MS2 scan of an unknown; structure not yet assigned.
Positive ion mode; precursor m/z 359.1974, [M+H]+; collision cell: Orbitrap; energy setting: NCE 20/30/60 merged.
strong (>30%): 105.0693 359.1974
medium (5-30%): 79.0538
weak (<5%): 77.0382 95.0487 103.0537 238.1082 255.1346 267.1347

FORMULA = C21H22N6
SMILES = Cc1ccc(CNc2nc(Nc3ccc(C)cc3)c3cnn(C)c3n2)cc1
